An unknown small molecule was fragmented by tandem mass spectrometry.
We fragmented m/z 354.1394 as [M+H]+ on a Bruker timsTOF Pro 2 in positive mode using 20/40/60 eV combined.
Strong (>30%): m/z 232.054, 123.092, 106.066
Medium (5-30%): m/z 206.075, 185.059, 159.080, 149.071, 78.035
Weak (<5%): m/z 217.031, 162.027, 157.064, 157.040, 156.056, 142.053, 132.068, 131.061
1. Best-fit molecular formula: C18H19N5OS
2. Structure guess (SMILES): CSc1cnn(-c2ccccc2)c1NC(=O)NC(C)c1ccccn1
